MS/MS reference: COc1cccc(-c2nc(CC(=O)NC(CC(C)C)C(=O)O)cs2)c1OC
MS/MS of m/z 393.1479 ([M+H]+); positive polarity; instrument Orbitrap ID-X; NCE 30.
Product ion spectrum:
MAJOR [above 30% of base peak]:
347.1422 [C18H23N2O3S+], 262.0529 [C13H12NO3S+], 234.0584 [C12H12NO2S+]
MODERATE [5-30%]:
393.1476 [C19H25N2O5S+], 280.0640, 86.0963 [C5H12N+]
